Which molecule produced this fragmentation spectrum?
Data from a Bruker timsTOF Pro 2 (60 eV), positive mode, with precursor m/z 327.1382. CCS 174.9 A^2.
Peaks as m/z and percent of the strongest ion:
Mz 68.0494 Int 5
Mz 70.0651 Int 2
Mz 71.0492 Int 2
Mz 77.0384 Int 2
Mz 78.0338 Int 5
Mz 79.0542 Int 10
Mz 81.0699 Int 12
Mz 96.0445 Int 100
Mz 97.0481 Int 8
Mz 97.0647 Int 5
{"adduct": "[M+H]+", "neutral_mass": "326.1300", "precursor_ion": "C15H23N2O4S+", "fragments": "97.0647 C6H9O+, 96.0445 C5H6NO+, 81.0699 C6H9+, 79.0542 C6H7+, 78.0338 C5H4N+, 68.0494 C4H6N+", "formula": "C15H22N2O4S", "smiles": "C(CC1CCCO1)S(=O)(=O)N1CCC(Oc2cccnc2)C1"}
